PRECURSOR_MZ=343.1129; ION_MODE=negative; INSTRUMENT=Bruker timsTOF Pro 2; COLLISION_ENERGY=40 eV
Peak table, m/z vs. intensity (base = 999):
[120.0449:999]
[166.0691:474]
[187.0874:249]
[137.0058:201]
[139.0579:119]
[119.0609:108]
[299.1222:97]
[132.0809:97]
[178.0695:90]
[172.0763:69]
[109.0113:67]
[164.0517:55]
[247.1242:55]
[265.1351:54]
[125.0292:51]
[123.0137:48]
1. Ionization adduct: [M-H]-
2. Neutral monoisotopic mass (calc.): 344.1195
3. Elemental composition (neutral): C18H20N2O3S
4. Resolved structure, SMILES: O=C(O)c1ccc(C(=O)NCCCc2nc3c(s2)CCCC3)cc1
5. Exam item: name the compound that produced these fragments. 4-{[3-(4,5,6,7-tetrahydro-1,3-benzothiazol-2-yl)propyl]carbamoyl}benzoic acid
